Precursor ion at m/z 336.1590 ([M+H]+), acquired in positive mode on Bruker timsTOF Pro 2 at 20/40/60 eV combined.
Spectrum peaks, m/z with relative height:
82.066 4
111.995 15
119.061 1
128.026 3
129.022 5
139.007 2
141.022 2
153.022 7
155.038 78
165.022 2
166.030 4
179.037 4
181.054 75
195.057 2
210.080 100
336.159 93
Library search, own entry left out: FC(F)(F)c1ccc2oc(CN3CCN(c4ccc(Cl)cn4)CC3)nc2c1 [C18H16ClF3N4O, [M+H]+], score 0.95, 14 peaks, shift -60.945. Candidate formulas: C8H24Cl2FN9 (+0.4 ppm), C9H21F4N7S (+0.6 ppm), C19H23F2NS (-0.6 ppm), C13H22F5NO3 (-0.8 ppm), C16H22ClN5O (+1.3 ppm); 44 CHNOPSFCl formulas within 10 ppm. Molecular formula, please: C16H22ClN5O. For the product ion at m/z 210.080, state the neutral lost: C6H10N2O. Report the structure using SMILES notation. Clc1ccnc(N2CCN(CCC(=O)N(C)CCC#N)CC2)c1.
